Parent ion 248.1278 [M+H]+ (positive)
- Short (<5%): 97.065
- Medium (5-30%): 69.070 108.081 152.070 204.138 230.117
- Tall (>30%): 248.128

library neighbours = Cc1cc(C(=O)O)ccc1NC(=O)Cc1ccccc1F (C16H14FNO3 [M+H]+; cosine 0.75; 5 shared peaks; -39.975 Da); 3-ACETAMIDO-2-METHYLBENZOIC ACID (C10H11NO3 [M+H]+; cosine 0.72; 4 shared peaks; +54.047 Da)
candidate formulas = C14H17NO3 (-1.3 ppm), C9H18ClN5O (+2.2 ppm), C8H18N5O2P (+2.9 ppm), C9H17F4NO2 (+4.0 ppm), C7H14FN7O2 (+4.9 ppm); 7 CHNOPSFCl formulas within 5 ppm
formula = C14H17NO3
precursor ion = C14H18NO3+
fragments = 230.117 C14H16NO2+; 204.138 C13H18NO+; 152.070 C8H10NO2+; 108.081 C7H10N+; 69.070 C5H9+
groups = carboxylic acid, amide, benzene ring
smiles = Cc1cc(NC(=O)C2CCCC2)ccc1C(=O)O
instrument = Orbitrap ID-X
collision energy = 20% (normalized)
